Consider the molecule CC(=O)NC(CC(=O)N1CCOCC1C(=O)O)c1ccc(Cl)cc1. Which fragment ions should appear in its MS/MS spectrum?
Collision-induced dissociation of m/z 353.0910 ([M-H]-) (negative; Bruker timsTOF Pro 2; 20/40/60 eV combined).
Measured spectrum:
m/z intensità
128.072 162
130.051 434
137.016 90
181.006 1000
240.044 237
250.064 350
309.102 221
353.092 841
Ion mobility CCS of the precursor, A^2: 181.0
